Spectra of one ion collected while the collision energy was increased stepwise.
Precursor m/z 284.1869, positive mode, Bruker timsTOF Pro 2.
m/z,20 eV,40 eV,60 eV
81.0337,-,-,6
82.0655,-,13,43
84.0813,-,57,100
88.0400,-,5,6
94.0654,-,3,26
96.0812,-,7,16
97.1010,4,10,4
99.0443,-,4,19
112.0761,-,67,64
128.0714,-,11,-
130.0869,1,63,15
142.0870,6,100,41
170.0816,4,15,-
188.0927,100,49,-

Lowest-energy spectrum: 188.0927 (C8H14NO4+) on top. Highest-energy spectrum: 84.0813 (C5H10N+) on top.
adduct: [M+H]+
fragments: 188.0927 C8H14NO4+; 170.0816 C8H12NO3+; 142.0870 C7H12NO2+; 130.0869 C6H12NO2+; 128.0714 C6H10NO2+; 112.0761 C6H10NO+; 99.0443 C5H7O2+; 97.1010 C7H13+
formula: C15H25NO4
smiles: CC1CCCC(OCC(=O)N2CCC(C(=O)O)CC2)C1
